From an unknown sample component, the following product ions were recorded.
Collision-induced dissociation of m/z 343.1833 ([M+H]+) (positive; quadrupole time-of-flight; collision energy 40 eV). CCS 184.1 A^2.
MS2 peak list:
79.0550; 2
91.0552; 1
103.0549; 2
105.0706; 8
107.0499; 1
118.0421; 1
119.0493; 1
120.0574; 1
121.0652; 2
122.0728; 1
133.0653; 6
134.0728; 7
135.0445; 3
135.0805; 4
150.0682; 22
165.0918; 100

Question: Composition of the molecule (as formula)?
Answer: C17H24F2N2O3
Question: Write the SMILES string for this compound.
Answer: COc1ccc(C(C)NC(=O)NC2CCC(F)(F)CC2)cc1OC
